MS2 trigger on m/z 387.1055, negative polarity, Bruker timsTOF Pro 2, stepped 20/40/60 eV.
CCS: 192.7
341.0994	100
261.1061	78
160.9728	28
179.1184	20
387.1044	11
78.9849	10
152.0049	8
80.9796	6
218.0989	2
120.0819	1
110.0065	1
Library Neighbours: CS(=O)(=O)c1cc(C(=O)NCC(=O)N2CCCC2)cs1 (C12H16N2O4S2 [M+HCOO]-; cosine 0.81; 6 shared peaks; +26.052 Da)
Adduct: [M+HCOO]-
Formula: C15H22N2O3S2
Precursor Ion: C16H23N2O5S2-
Fragments: 341.0994 C15H21N2O3S2-, 261.1061 C14H17N2OS-, 179.1184 C10H15N2O-, 160.9728 C5H5O2S2-, 152.0049 C6H4N2OS-, 80.9796 C4HS-, 78.9849 CH3O2S-
Name: 1-[(5-methanesulfonylthiophen-2-yl)methyl]-3-({spiro[2.4]heptan-4-yl}methyl)urea
Smiles: CS(=O)(=O)c1ccc(CNC(=O)NCC2CCCC23CC3)s1
